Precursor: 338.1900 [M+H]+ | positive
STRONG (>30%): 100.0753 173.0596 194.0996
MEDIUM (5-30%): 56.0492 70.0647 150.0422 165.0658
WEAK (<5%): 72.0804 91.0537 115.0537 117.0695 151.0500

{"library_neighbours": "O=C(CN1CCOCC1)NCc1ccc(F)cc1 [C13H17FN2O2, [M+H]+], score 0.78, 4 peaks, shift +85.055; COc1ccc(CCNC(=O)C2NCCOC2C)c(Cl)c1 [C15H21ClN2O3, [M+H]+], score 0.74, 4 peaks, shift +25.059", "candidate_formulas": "C17H27N3O2S (+1.0 ppm), C16H29ClFNO3 (+2.1 ppm), C15H32NO3PS (-3.9 ppm), C22H24FNO (-4.4 ppm); 15 CHNOPSFCl formulas within 5 ppm", "formula": "C17H27N3O2S", "precursor_ion": "C17H28N3O2S+", "fragments": "194.0996 C11H16NS+; 100.0753 C5H10NO+; 70.0647 C4H8N+", "smiles": "O=C(CN1CCOCC1)NCCc1nc(C2CCCCC2)cs1", "instrument": "Orbitrap ID-X", "collision_energy": "60% (normalized)"}
